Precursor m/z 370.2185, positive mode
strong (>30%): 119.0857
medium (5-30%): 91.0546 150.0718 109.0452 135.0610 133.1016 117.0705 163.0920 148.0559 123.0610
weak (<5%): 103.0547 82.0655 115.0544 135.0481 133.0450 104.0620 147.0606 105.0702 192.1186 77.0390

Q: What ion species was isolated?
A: [M+H]+
Q: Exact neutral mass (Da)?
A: 369.2104
Q: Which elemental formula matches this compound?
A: C23H28FNO2
Q: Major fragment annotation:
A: 150.0718 C9H9FN+; 119.0857 C9H11+; 91.0546 C7H7+
Q: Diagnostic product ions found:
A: 109.0452 = fluorobenzyl; 91.0546 = benzyl/tropylium
Q: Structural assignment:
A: Cc1ccc(CCC(=O)N2CCC(O)(Cc3cccc(F)c3)CC2)c(C)c1
Q: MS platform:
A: Bruker timsTOF Pro 2
Q: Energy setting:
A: 60 eV
Q: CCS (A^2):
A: 192.2
